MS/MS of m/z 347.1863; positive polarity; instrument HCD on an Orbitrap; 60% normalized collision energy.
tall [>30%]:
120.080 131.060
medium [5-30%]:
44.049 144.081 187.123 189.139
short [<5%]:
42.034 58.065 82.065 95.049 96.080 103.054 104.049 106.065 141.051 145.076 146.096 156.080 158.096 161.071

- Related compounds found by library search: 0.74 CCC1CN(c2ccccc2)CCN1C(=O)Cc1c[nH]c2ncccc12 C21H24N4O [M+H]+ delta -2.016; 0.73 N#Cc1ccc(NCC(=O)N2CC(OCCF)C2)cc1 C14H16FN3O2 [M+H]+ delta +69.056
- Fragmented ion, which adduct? [M+H]+
- Neutral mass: 346.1794
- Chemical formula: C21H22N4O
- Note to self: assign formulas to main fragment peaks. 189.139 C12H17N2+, 187.123 C12H15N2+, 131.060 C8H7N2+, 120.080 C8H10N+, 44.049 C2H6N+
- Which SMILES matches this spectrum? O=C(Cc1ccc2[nH]ncc2c1)N1CC2CN(c3ccccc3)CC2C1
